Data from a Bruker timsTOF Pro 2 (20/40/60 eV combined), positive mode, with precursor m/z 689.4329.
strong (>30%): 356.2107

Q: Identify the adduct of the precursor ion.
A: [2M+Na]+
Q: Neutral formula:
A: C19H28FN3O
Q: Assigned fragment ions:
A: 356.2107 C19H28FN3NaO+
